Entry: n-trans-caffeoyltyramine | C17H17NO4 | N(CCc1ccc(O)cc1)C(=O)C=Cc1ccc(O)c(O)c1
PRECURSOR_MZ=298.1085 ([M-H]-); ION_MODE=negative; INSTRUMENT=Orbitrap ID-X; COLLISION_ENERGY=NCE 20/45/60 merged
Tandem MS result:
{"mz": [134.0367, 135.0444, 136.0760, 148.0523, 161.0236, 178.0501, 190.0501, 298.1083],
 "intensity": [4, 60, 6, 11, 6, 14, 5, 100],
 "assignment": ["C8H6O2-", "C8H7O2-", "C8H10NO-", "C9H8O2-", "C9H5O3-", "C9H8NO3-", "C10H8NO3-", "C17H16NO4-"]}
